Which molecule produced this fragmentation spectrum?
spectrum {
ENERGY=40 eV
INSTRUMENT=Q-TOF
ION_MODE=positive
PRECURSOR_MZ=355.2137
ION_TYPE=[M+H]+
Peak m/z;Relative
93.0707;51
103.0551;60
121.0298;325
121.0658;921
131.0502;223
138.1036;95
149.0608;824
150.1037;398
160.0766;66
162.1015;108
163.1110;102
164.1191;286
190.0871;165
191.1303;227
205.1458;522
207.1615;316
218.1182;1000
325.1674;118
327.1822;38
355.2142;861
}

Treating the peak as [M+H]+ leaves a neutral of 355.2137 - 1.0073 = 354.2064 Da.
Candidates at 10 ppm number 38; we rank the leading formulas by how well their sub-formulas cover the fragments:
C17H27FN4O3 -0.8 ppm, 100%
C18H31N2O3P -2.3 ppm, 98%
C20H26N4O2 +2.4 ppm, 98%
Parsimony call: C20H26N4O2 (+2.4 ppm, RDBE 10) beats C17H27FN4O3, which covers the fragments equally but needs more heteroatom kinds.
Explained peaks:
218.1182 C13H16NO2+, loss of C7H11N3
207.1615 C11H19N4+, loss of C9H8O2
205.1458 C11H17N4+, loss of C9H10O2
191.1303 C10H15N4+, loss of C10H12O2
164.1191 C9H14N3+, loss of C11H13NO2
150.1037 C8H12N3+, loss of C12H15NO2
149.0608 C9H9O2+, loss of C11H18N4
121.0658 C8H9O+, loss of C12H18N4O
121.0298 C7H5O2+, loss of C13H22N4
Fragment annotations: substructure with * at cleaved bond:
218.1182 *CCN(CC*)C(=O)c1ccccc1OCC
207.1615 *N1CCN(c2ccnc(C(C)C)n2)CC1
205.1458 *N1CCN(c2ccnc(C(C)C)n2)CC1
149.0608 *C(=O)c1ccccc1OCC
In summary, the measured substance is CCOc1ccccc1C(=O)N1CCN(c2ccnc(C(C)C)n2)CC1, of composition C20H26N4O2.
